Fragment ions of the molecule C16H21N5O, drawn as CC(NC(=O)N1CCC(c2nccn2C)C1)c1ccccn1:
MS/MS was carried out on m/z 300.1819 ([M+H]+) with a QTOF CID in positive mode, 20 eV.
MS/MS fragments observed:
abundant (>30%)	149.072 [C8H9N2O+], 152.119 [C8H14N3+]
less abundant (5-30%)	106.066 [C7H8N+], 300.182 [C16H22N5O+]
Ion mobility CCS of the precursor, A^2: 170.7
